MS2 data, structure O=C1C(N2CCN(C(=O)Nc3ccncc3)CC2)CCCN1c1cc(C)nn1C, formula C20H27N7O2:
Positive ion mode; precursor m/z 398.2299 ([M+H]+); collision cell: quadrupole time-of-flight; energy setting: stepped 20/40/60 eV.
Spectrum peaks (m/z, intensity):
Intense (over 30%): 121.040 [C6H5N2O+] / 164.119 [C9H14N3+] / 278.199 [C14H24N5O+] | Moderate (5 to 30%): 139.124 [C8H15N2+]
CCS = 188.8
